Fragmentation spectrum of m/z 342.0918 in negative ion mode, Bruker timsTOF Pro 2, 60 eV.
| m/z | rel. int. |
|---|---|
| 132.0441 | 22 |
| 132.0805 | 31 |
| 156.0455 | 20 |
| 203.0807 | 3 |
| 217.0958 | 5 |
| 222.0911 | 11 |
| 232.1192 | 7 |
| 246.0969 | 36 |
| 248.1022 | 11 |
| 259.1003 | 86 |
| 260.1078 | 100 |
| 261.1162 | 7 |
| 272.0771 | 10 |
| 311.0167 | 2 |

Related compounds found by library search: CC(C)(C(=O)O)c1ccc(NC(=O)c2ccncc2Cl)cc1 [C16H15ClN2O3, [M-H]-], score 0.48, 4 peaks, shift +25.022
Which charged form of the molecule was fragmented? [M-H]-
Write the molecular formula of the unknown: C19H18ClNO3
Best-matching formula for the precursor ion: C19H17ClNO3-
Interpreted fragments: 261.1162 C18H15NO-, 260.1078 C18H14NO-, 156.0455 C10H6NO-, 132.0805 C9H10N-, 132.0441 C8H6NO-
Present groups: carboxylic acid, amide, benzene ring, aryl chloride
State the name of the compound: rac-(1R,2R)-2-[4-(2-chloro-4,5-dimethylbenzamido)phenyl]cyclopropane-1-carboxylic acid
Putative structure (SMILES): c1(C2CC2C(=O)O)ccc(NC(=O)c2cc(C)c(C)cc2Cl)cc1
